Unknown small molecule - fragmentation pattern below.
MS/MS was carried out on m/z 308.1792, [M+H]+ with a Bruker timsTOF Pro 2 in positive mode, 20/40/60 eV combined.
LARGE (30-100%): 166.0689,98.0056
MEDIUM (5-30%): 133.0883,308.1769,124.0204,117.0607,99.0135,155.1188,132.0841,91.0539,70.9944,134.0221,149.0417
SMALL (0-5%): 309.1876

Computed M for [M+H]+: 308.1792 - 1.0073 = 307.1719
Against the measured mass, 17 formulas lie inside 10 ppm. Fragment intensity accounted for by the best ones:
C16H25N3OS +0.3 ppm, 89%
C13H26FN3O2S -3.4 ppm, 43%
C14H30NO2PS -5.1 ppm, 43%
C9H22FN9S +5.3 ppm, 87%
C15H30ClNOS -5.7 ppm, 13%
NOTE: C16H25N3OS and C9H22FN9S tie on coverage -> reporting C16H25N3OS (+0.3 ppm, RDBE 6)
Breaking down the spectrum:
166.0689 C9H12NS+, loss of C7H14N2O
155.1188 C8H15N2O+, loss of C8H11NS
149.0417 C9H9S+, loss of C7H17N3O
124.0204 C6H6NS+, loss of C10H20N2O
99.0135 C4H5NS+, loss of C12H21N2O
98.0056 C4H4NS+, loss of C12H22N2O
For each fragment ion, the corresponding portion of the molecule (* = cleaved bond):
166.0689 *Cc1cnc(C2CCCC2)s1
155.1188 *CN1CCC(NC(C)=O)CC1
99.0135 *Cc1cnc(*)s1
98.0056 *Cc1cnc(*)s1
It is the C16H25N3OS compound drawn as CC(=O)NC1CCN(Cc2cnc(C3CCCC3)s2)CC1.
